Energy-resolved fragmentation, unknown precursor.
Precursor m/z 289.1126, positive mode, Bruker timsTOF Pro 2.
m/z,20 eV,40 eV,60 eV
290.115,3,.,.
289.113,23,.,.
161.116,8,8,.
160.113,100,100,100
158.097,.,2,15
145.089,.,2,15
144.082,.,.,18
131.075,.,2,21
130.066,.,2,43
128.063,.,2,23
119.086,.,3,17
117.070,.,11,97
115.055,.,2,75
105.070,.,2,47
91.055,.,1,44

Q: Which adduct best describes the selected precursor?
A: [M+H]+
Q: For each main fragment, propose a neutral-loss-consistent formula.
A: 160.113 C11H14N+; 158.097 C11H12N+; 145.089 C10H11N+; 144.082 C10H10N+; 130.066 C9H8N+; 128.063 C10H8+; 119.086 C9H11+; 117.070 C9H9+
Q: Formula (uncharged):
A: C14H16N4OS
Q: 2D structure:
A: CC(C(=O)Nc1nncs1)N1CCc2ccccc2C1
